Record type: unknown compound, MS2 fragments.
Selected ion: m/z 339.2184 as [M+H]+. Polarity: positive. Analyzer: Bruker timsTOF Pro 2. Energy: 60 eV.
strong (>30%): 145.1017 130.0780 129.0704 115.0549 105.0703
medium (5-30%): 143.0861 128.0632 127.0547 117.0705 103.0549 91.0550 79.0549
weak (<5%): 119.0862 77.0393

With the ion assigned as [M+H]+, the free molecule has mass 339.2184 - 1.0073 = 338.2111.
Accurate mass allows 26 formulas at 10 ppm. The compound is C20H26N4O (+1.4 ppm, 10 rings plus double bonds).
Top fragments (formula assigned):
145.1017 C11H13+, loss of C9H14N4O
130.0780 C10H10+, loss of C10H17N4O
129.0704 C10H9+, loss of C10H18N4O
128.0632 C10H8+, loss of C10H19N4O
117.0705 C9H9+, loss of C11H18N4O
115.0549 C9H7+, loss of C11H20N4O
105.0703 C8H9+, loss of C12H18N4O
Parts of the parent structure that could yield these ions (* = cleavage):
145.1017 *C1(c2cc(C)cc(C)c2)CC1
105.0703 *c1cc(C)cc(C)c1
Final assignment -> 1-[1-(3,5-dimethylphenyl)cyclopropanecarbonyl]-4-[(1H-1,2,4-triazol-1-yl)methyl]piperidine, C20H26N4O, n1cnn(CC2CCN(C(=O)C3(c4cc(C)cc(C)c4)CC3)CC2)c1
